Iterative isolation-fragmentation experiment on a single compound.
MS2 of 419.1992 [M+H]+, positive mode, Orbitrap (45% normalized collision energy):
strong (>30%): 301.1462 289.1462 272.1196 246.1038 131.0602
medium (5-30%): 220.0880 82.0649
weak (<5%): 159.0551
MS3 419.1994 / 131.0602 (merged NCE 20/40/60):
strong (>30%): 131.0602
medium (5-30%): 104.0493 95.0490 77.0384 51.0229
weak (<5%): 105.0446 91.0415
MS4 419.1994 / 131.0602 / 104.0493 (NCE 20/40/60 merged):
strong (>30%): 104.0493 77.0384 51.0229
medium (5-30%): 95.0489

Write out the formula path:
C23H24FN6O+, minus C15H17FN4O gives C8H7N2+, minus CHN gives C7H6N+
Formula: C23H23FN6O
Smiles: COc1ccc(-c2ncnc(N3CCN(Cc4nc5ccccc5[nH]4)CC3)c2F)cc1
